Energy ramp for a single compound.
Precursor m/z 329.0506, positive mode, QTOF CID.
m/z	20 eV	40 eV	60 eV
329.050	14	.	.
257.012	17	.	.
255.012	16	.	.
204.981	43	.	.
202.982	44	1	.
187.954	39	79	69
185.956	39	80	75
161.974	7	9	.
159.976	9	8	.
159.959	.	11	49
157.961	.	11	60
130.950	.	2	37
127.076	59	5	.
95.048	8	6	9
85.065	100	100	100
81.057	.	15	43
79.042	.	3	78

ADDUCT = [M+H]+
FORMULA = C13H17BrN2O3
SMILES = COC(=O)CC(NC(=O)c1cc(Br)cn1C)C1CC1
